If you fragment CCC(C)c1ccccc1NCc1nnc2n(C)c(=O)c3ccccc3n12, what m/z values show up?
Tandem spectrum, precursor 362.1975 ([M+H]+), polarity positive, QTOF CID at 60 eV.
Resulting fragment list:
{"msms": [[89.039, 0.14], [116.050, 0.67], [120.082, 0.18], [130.030, 0.17], [130.066, 0.13], [132.045, 0.20], [132.082, 1.00], [144.045, 0.59], [147.105, 0.21], [186.055, 0.14], [201.078, 0.47]]}
